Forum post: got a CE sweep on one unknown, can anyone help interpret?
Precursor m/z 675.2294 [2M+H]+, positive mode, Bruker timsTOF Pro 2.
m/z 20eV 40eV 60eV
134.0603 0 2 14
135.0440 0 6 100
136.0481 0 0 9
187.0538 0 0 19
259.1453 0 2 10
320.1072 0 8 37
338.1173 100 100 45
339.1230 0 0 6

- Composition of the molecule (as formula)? C15H19N3O4S
- Best-matching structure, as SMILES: S(=O)(=O)(NCc1cccc(C(=O)O)c1)c1cn(C)c(C(C)C)n1
